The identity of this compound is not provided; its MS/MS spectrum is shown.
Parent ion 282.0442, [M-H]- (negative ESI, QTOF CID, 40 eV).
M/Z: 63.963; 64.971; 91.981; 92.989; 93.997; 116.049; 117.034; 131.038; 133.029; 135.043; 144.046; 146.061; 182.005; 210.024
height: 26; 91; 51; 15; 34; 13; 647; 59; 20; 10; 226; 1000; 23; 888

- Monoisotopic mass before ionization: 283.0514
- Elemental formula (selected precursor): C12H12NO5S-
- Label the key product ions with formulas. 210.024 C9H8NO3S-; 117.034 C8H5O-; 64.971 HO2S-
- Which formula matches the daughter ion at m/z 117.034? C8H5O-
- Neutral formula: C12H13NO5S
- Count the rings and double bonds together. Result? 7
- What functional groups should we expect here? carboxylic acid; sulfonamide; benzene ring; furan
- Translate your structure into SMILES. CN(CCC(=O)O)S(=O)(=O)c1cccc2ccoc12
- Title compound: 3-(N-methyl-1-benzofuran-7-sulfonamido)propanoic acid
